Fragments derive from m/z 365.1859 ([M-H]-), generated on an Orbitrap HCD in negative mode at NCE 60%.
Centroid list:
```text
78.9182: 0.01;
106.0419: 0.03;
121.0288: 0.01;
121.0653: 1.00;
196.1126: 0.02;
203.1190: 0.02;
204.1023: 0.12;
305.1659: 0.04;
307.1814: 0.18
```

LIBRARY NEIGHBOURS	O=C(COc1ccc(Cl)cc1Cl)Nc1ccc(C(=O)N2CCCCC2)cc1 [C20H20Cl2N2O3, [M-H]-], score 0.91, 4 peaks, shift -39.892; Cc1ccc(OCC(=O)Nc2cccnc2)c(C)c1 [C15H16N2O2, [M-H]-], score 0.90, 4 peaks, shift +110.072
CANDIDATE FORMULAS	C17H27ClN6O (-0.8 ppm), C22H26N2O3 (-3.2 ppm), C13H28FN6O3P (-3.5 ppm), C14H27FN4O6 (+4.7 ppm); 25 CHNOPSFCl formulas within 5 ppm
FORMULA	C22H26N2O3
NAME	2-(3-ethylphenoxy)-N-[3-(1-piperidinylcarbonyl)phenyl]acetamide
SMILES	CCc1cccc(OCC(=O)Nc2cccc(C(=O)N3CCCCC3)c2)c1
